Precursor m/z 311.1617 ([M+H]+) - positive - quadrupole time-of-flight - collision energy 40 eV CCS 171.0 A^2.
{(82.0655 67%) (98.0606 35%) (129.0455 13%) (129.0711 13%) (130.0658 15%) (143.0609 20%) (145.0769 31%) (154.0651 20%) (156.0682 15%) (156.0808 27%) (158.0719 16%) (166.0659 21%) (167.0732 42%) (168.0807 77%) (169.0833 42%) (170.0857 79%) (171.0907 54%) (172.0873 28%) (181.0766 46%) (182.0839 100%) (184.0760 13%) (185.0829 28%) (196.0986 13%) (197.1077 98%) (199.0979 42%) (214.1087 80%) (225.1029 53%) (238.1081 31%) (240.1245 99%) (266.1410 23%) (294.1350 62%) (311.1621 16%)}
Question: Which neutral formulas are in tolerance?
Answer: C13H27O6P (-0.3 ppm), C16H18N6O (+0.7 ppm), C16H26N2S2 (+2.2 ppm), C13H24F2N2O2S (+5.7 ppm); 30 CHNOPSFCl formulas within 10 ppm
Question: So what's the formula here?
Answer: C16H18N6O
Question: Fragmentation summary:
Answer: 294.1350 C16H16N5O+, 240.1245 C13H14N5+, 214.1087 C11H12N5+, 98.0606 C5H8NO+, 82.0655 C5H8N+
Question: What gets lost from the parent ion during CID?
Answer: H3N (ammonia) to 294.1350
Question: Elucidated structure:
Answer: Cc1nnc2c3ccccc3c(N(C)C3CC(C(N)=O)C3)nn12
